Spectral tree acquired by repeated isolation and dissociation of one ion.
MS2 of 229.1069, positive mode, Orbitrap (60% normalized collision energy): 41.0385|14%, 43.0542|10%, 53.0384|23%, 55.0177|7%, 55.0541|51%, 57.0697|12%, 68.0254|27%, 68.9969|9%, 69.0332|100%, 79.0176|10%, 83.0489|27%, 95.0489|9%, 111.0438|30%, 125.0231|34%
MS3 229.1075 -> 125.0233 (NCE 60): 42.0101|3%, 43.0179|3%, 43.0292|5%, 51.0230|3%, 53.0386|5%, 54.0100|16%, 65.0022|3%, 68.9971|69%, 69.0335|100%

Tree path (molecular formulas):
C11H17O5+ -(C5H12O2)-> C6H5O3+
adduct: [M+H]+
formula: C11H16O5
smiles: CCCC(O)C(O)c1cc(OC)cc(=O)o1
name: (1'S,2'R)-LL-P880gamma
